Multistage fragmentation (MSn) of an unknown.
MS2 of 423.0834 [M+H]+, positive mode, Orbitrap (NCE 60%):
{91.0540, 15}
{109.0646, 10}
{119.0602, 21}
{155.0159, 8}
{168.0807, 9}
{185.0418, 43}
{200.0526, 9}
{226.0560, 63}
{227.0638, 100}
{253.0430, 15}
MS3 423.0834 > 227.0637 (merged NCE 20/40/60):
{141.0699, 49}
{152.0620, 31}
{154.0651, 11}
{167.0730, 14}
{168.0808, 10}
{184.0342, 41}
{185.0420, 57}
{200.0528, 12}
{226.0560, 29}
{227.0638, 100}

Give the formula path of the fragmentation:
C22H19N2O3S2+ -(C9H8O3S)-> C13H11N2S+
What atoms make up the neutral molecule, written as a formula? C22H18N2O3S2. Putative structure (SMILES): Cc1ccc(S(=O)(=O)CC(=O)Nc2nc(-c3ccc4ccccc4c3)cs2)cc1.
